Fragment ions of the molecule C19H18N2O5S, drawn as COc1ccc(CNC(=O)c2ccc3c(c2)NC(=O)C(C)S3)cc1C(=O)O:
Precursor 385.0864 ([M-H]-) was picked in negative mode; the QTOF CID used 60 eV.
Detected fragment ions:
m 5-30%: 219.0232,149.0277,177.0126,193.0076,124.0219. s above 30% of base peak: 132.9992,177.0261,123.0143.
Ion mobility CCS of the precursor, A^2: 190.1
